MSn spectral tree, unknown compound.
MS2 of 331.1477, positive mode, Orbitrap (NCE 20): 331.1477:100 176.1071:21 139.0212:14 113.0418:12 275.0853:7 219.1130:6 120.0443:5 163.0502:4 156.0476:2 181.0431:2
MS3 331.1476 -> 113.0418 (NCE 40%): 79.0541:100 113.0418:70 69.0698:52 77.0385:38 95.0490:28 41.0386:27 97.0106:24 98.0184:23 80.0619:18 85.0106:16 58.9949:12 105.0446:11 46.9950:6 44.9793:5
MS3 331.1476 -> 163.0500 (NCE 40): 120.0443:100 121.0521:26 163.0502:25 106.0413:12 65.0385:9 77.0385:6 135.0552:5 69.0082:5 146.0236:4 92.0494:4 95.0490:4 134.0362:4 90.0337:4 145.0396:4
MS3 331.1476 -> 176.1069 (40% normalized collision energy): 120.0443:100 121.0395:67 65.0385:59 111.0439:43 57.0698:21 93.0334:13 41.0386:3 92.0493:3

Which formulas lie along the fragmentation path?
C18H23N2O2S+ -(C12H14N2O2)-> C6H9S+
C18H23N2O2S+ -(C10H16S)-> C8H7N2O2+
C18H23N2O2S+ -(C7H9NOS)-> C11H14NO+
Question: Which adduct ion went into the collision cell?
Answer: [M+H]+
Question: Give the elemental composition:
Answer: C18H22N2O2S
Question: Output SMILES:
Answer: Cc1scc(C(=O)NN=Cc2ccc(OCC(C)C)cc2)c1C
Question: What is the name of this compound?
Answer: N'-(4-isobutoxybenzylidene)-4,5-dimethyl-3-thiophenecarbohydrazide
